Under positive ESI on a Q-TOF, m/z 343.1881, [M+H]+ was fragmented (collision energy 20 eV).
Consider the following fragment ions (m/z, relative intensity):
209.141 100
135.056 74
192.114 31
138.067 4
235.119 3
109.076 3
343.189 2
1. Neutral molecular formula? C17H22N6O2
2. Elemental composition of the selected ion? C17H23N6O2+
3. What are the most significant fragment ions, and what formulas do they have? 235.119 C11H15N4O2+, 209.141 C10H17N4O+, 192.114 C10H14N3O+, 138.067 C6H8N3O+, 135.056 C7H7N2O+
4. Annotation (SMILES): Cc1cc(NC(=O)NC2CCN(c3nccn(C)c3=O)CC2)ccn1
5. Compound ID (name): 1-[1-(4-methyl-3-oxo-3,4-dihydropyrazin-2-yl)piperidin-4-yl]-3-(2-methylpyridin-4-yl)urea
